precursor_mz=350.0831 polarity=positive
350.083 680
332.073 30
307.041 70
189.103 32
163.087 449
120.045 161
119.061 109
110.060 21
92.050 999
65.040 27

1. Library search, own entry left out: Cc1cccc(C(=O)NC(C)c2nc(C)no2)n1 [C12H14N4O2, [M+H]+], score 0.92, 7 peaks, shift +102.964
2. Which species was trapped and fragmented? [M+H]+
3. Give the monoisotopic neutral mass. 349.0749
4. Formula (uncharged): C17H17Cl2N3O
5. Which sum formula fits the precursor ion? C17H18Cl2N3O+
6. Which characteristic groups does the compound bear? amide; aniline nitrogen; benzene ring; pyridine; piperazine; aryl chloride
7. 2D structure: Cc1cccnc1C(=O)N1CCN(c2ccc(Cl)c(Cl)c2)CC1
8. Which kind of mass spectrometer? Bruker timsTOF Pro 2
9. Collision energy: 20/40/60 eV combined
10. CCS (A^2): 170.6
